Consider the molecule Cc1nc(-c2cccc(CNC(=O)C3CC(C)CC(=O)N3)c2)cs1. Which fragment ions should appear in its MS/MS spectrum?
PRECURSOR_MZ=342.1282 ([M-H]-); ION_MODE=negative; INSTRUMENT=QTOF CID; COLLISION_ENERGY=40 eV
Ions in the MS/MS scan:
strong (>30%): 110.062 [C6H8NO-] 162.039 [C9H8NS-] 188.017 301.102 [C16H17N2O2S-] 342.130 [C18H20N3O2S-]
medium (5-30%): 97.067 [C6H9O-] 112.076 [C6H10NO-] 140.072 [C7H10NO2-] 146.019 158.007 [C9H4NS-] 160.022 [C9H6NS-] 174.039 [C10H8NS-] 201.050 [C11H9N2S-] 204.049 229.045 [C12H9N2OS-]
weak (<5%): 96.046 [C5H6NO-]
